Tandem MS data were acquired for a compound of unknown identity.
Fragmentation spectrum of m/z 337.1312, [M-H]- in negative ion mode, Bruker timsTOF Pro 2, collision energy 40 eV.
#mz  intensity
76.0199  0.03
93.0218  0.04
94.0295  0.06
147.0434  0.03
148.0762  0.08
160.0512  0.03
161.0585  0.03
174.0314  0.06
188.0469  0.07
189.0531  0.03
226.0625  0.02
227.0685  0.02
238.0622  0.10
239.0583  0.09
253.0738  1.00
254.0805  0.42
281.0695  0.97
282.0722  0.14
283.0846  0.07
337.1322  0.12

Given [M-H]-, one obtains M = 337.1312 + 1.0073 = 338.1385 Da.
Formula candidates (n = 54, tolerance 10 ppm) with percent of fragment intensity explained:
C18H18N4O3 +1.7 ppm, 96%
C17H22O7 +5.7 ppm, 86%
C15H24F2O4S +6.3 ppm, 86%
Peak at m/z 76.0199: consistent with C5H2N- from C18H18N4O3, impossible for C17H22O7.
Most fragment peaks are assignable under C18H18N4O3, so it is kept (+1.7 ppm, RDBE 12).
Taking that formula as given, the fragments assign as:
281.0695 C14H9N4O3-, loss of C4H8
253.0738 C13H9N4O2-, loss of C5H8O
239.0583 C12H7N4O2-, loss of C6H10O
238.0622 C13H8N3O2-, loss of C5H9NO
148.0762 C9H10NO-, loss of C9H7N3O2
Candidate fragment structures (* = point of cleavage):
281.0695 *Oc1ccc(C(=O)Nc2cc(-c3ccco3)nn2C)cn1
253.0738 *c1ccc(C(=O)Nc2cc(-c3ccco3)nn2*)cn1
148.0762 *c1ccc(OCC2CC2)nc1
The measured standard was 6-(cyclopropylmethoxy)-N-[3-(furan-2-yl)-1-methyl-1H-pyrazol-5-yl]pyridine-3-carboxamide (C18H18N4O3), SMILES Cn1nc(-c2ccco2)cc1NC(=O)c1ccc(OCC2CC2)nc1.
